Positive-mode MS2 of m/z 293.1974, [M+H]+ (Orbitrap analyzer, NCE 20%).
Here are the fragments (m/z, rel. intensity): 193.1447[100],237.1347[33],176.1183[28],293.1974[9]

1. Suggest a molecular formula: C15H24N4O2
2. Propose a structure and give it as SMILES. O=C(NC1CCCN(c2ncccc2N)C1)OC(C)(C)C
